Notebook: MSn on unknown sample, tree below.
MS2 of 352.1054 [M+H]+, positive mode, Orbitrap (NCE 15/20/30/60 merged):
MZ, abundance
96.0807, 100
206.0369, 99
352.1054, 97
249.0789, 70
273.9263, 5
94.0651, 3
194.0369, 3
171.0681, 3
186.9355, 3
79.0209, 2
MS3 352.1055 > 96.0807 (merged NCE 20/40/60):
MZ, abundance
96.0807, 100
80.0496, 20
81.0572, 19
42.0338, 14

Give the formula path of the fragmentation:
C16H19ClN3O4+ -(C10H9ClN2O4)-> C6H10N+
formula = C16H18ClN3O4
smiles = O=C(O)CNC(=O)CN1CCC(c2nc3cc(Cl)ccc3o2)CC1
